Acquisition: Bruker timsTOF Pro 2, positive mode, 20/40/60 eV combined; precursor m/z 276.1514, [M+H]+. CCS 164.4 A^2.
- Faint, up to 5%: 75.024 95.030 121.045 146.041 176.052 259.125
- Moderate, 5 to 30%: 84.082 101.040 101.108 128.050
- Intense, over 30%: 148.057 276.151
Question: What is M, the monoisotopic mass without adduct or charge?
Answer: 275.1434
Question: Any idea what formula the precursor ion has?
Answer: C15H19FN3O+
Question: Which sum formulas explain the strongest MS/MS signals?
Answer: 148.057 C9H7FN+, 146.041 C9H5FN+, 101.108 C5H13N2+, 84.082 C5H10N+
Question: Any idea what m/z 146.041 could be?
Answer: C9H5FN+
Question: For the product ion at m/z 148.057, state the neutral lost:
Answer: C6H12N2O
Question: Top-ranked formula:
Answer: C15H18FN3O
Question: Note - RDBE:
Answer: 8
Question: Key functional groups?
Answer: amide; primary amine; benzene ring; indole; pyrrolidine; aryl fluoride
Question: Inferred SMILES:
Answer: CC1C(N)CCN1C(=O)Cc1c[nH]c2ccc(F)cc12
